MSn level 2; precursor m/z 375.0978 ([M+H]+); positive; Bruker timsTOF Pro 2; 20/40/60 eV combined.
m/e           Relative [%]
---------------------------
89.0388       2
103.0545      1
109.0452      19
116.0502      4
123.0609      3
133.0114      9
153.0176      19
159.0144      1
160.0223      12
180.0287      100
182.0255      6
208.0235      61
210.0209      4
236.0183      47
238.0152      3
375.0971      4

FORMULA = C19H16F2N2O2S
SMILES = O=C(Cn1c(-c2ccccc2F)csc1=O)NCCc1ccc(F)cc1
